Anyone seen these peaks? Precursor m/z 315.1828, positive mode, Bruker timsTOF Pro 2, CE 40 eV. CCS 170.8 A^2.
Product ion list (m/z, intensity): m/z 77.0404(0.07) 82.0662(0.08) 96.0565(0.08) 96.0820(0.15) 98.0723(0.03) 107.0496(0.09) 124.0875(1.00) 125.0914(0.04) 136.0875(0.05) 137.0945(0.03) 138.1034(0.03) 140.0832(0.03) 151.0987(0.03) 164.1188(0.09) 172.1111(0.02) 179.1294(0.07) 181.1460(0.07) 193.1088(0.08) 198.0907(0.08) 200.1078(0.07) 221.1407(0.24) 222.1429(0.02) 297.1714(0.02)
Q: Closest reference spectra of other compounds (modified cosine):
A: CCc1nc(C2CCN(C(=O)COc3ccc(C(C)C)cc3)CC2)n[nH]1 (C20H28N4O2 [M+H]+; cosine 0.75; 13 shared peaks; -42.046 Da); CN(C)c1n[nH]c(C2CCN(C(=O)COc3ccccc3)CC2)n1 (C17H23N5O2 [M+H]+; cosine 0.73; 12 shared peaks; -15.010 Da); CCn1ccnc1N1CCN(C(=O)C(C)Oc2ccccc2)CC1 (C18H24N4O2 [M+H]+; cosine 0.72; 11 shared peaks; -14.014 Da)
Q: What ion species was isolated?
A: [M+H]+
Q: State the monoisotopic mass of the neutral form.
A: 314.1743
Q: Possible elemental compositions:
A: C17H22N4O2 (+4.0 ppm), C17H30OS2 (+5.5 ppm), C13H28ClFN2O3 (-5.5 ppm), C12H22F4N4O (+8.1 ppm); 26 CHNOPSFCl formulas within 10 ppm
Q: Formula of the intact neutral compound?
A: C17H22N4O2
Q: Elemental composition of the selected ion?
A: C17H23N4O2+
Q: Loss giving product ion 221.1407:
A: C6H6O
Q: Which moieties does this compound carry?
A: amide; benzene ring; piperidine
Q: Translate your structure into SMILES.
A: CCn1cnnc1C1CCN(C(=O)COc2ccccc2)CC1
